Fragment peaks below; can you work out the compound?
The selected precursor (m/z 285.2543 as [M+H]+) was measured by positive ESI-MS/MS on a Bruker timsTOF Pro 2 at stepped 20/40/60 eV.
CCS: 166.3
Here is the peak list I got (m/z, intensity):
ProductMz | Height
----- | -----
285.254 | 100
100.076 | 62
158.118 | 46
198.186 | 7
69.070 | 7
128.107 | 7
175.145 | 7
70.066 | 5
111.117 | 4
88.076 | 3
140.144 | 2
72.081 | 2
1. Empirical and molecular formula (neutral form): C16H32N2O2
2. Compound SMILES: CC1CCC(NCC(C)(O)CN2CCOCC2)C(C)C1
